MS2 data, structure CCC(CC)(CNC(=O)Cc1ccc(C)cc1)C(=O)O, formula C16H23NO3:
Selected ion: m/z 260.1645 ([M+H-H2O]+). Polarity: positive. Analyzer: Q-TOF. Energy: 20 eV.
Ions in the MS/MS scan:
[83.0870,0.045](C6H11+) [100.1130,1.000](C6H14N+) [105.0705,0.420](C8H9+) [128.1071,0.110](C7H14NO+) [134.0972,0.277](C9H12N+) [150.0919,0.086](C9H12NO+) [162.0941,0.026](C10H12NO+) [232.1702,0.809](C15H22NO+)
Collision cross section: 164.9
